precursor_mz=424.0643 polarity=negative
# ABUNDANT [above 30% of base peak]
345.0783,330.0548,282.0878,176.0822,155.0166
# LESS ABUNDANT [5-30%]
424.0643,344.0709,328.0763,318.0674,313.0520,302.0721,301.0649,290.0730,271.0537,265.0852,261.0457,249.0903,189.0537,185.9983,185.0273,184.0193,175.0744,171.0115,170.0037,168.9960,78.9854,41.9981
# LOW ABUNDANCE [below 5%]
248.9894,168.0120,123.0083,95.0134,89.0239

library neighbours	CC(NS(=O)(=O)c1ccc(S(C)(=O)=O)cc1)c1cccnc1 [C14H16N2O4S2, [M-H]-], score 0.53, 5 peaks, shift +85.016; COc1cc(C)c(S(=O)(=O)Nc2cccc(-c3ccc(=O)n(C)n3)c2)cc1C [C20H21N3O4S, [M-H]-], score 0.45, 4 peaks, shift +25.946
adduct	[M-H]-
formula	C17H19N3O6S2
precursor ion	C17H18N3O6S2-
fragments	345.0783 C16H15N3O4S-, 344.0709 C16H14N3O4S-, 330.0548 C15H12N3O4S-, 318.0674 C15H14N2O4S-, 176.0822 C9H10N3O-, 171.0115 C7H7O3S-, 155.0166 C7H7O2S-, 78.9854 CH3O2S-
rdbe	10
smiles	O(C)c1ccc(S(C)(=O)=O)cc1S(=O)(=O)Nc1ccc2c(c1)CN(C)C(=O)N2
instrument	Orbitrap ID-X
collision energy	NCE 45%
